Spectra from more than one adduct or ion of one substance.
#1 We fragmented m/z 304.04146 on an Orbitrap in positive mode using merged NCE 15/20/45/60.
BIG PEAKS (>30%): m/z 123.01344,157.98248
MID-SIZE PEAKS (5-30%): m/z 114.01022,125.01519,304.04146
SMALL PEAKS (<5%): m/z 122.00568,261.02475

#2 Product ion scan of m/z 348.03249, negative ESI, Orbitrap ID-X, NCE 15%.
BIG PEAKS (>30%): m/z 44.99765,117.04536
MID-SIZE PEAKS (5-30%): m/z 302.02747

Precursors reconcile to 303.0342 from 304.04146 as [M+H]+; 303.0343 from 348.03249 as [M+HCOO]-.
1. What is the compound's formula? C13H10ClN5S
2. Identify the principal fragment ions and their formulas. from the [M+HCOO]- precursor, 302.02747 C13H9ClN5S-
3. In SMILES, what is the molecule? Nc1ccc(Sc2nnnn2-c2ccccc2)c(Cl)c1
